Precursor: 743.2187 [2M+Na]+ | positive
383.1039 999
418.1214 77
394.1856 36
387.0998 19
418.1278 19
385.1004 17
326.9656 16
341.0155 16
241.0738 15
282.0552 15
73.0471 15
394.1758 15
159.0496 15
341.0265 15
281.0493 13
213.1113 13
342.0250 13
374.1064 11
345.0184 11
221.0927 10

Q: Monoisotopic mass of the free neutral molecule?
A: 360.1144
Q: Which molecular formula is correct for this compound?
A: C18H20N2O4S
Q: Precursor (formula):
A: C36H40N4NaO8S2+
Q: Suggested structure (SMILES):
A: COc1ccc(S(=O)(=O)N2CCN(C(=O)c3ccccc3)CC2)cc1
Q: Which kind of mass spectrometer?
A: Bruker timsTOF Pro 2
Q: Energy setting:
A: 60 eV
Q: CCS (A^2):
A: 269.0
